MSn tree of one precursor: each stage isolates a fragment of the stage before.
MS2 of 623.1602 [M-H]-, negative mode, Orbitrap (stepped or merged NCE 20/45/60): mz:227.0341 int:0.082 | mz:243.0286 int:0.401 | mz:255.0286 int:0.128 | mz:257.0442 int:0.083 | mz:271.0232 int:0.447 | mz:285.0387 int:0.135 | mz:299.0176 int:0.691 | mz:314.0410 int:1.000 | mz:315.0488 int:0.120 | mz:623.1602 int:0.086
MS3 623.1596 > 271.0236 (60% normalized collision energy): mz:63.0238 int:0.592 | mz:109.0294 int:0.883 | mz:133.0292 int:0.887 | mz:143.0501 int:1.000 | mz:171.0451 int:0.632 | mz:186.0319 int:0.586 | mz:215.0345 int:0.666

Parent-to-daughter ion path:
C28H31O16- -(C14H24O10)-> C14H7O6-
1. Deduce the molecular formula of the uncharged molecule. C28H32O16
2. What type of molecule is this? Flavonoid glycosides
3. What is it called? Isorhamnetin 3-neohesperidoside
4. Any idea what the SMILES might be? COc1cc(-c2oc3cc(O)cc(O)c3c(=O)c2OC2OC(CO)C(O)C(O)C2OC2OC(C)C(O)C(O)C2O)ccc1O
5. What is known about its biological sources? Calendula officinalis, Zea mays
